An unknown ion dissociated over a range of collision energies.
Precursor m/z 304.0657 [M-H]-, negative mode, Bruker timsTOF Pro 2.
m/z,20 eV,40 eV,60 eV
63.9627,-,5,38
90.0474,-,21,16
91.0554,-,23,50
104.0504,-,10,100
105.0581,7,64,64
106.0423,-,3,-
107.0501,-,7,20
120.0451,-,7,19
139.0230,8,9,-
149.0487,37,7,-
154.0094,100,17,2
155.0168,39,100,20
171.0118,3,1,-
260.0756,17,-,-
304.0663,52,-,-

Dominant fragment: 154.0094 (C7H6O2S-) at low energy, 104.0504 (C7H6N-) at high energy.
FRAGMENTS	260.0756 C14H14NO2S-; 155.0168 C7H7O2S-; 154.0094 C7H6O2S-; 149.0487 C8H7NO2-; 120.0451 C7H6NO-; 107.0501 C7H7O-; 105.0581 C7H7N-; 104.0504 C7H6N-
FORMULA	C15H15NO4S
SMILES	Cc1ccc(S(=O)(=O)N(C)c2ccc(C(=O)O)cc2)cc1
